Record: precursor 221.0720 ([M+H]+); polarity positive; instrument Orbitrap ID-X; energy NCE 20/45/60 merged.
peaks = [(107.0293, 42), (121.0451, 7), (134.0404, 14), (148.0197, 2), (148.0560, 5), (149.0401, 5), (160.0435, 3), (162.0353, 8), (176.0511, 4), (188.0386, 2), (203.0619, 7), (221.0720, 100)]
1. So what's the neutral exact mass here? 220.0648
2. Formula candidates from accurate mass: C11H9FN2O2 (-0.4 ppm), C12H13O2P (-2.7 ppm), C6H10ClFN6 (+3.5 ppm); 7 CHNOPSFCl formulas within 5 ppm
3. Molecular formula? C11H9FN2O2
4. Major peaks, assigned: 203.0619 C11H8FN2O+, 107.0293 C7H4F+
5. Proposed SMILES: Cn1cncc1-c1cc(F)ccc1C(=O)O
